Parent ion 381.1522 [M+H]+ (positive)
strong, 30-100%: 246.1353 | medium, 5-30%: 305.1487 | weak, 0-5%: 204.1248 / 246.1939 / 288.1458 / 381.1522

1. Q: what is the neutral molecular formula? C15H20N6O6
2. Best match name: Trabodenoson
3. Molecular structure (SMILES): O=[N+]([O-])OCC1OC(n2cnc3c(NC4CCCC4)ncnc32)C(O)C1O
4. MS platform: Orbitrap ID-X
5. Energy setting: NCE 15
